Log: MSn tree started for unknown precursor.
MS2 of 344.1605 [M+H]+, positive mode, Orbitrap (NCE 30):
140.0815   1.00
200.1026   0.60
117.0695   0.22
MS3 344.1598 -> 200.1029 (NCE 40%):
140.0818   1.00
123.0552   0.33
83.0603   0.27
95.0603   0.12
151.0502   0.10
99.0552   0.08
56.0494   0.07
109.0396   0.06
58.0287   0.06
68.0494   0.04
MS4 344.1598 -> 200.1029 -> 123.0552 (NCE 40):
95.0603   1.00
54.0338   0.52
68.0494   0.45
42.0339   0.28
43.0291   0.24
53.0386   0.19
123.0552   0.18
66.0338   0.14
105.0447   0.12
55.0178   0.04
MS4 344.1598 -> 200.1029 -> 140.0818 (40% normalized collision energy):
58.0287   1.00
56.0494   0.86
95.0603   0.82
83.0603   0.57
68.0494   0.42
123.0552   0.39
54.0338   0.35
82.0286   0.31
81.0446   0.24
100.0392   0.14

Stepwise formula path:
C18H22N3O4+ -(C10H8O)-> C8H14N3O3+ -(C2H7NO2)-> C6H7N2O+
C18H22N3O4+ -(C10H8O)-> C8H14N3O3+ -(C2H4O2)-> C6H10N3O+
1. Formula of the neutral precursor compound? C18H21N3O4
2. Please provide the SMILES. COC(=O)C(Cc1c[nH]n(C)c1=O)NC(=O)C1Cc2ccccc2C1
